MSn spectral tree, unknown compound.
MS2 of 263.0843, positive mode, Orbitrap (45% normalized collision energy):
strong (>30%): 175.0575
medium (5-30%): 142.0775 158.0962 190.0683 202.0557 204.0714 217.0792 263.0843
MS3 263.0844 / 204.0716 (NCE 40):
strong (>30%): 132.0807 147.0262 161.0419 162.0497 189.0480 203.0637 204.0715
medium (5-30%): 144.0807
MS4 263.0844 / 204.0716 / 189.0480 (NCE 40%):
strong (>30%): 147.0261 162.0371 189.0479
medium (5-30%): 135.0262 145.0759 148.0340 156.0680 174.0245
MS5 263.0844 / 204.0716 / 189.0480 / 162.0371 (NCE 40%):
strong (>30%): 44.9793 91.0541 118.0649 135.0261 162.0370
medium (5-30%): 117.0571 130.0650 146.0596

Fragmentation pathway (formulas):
C13H15N2O2S+, minus C2H3O2 gives C11H12N2S+, minus CH3 gives C10H9N2S+, minus CHN gives C9H8NS+
- Identify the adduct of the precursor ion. [M+H]+
- Anyone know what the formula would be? C13H14N2O2S
- Candidate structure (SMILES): c1(-c2nc(N)sc2CC(=O)O)ccc(C)c(C)c1
